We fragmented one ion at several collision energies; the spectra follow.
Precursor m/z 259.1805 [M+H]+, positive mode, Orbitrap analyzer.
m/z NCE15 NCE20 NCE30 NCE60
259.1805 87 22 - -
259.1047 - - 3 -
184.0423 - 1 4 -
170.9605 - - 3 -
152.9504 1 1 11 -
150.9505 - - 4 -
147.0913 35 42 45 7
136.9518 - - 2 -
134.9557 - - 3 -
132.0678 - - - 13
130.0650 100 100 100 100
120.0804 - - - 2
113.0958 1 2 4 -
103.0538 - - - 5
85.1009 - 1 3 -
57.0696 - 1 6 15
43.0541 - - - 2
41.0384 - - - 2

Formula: C16H22N2O
Smiles: Cc1[nH]c2ccccc2c1NC(=O)CCC(C)(C)C
